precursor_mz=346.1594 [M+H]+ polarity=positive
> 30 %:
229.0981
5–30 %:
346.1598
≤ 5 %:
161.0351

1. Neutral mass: 345.1511
2. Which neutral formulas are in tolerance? C18H23N3O2S (+3.0 ppm), C14H29ClFNO3S (-5.6 ppm), C11H23F3N5O2P (-5.9 ppm), C11H26ClFN5O2P (+7.1 ppm), C19H24NO3P (+7.9 ppm); 58 CHNOPSFCl formulas within 10 ppm
3. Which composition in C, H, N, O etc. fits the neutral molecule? C18H23N3O2S
4. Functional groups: amide, thioether, benzene ring, imidazole
5. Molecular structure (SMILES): O=C(c1ccc2c(c1)[nH]c(=O)n2C1CCCC1)N1CCCSCC1
6. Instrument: Bruker timsTOF Pro 2
7. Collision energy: 20 eV
8. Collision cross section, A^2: 189.2
